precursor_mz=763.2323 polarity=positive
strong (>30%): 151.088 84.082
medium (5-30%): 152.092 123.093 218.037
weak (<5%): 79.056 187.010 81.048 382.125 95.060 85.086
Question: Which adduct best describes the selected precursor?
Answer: [2M+H]+
Question: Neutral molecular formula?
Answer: C17H21Cl2N5O
Question: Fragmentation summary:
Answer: 84.082 C5H10N+
Question: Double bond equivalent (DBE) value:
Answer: 9
Question: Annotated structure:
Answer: CC(Cc1c(Cl)cccc1Cl)NC(=O)c1cn(CC2CCCN2)nn1
Question: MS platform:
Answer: Bruker timsTOF Pro 2
Question: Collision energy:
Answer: 60 eV
Question: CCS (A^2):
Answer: 258.2
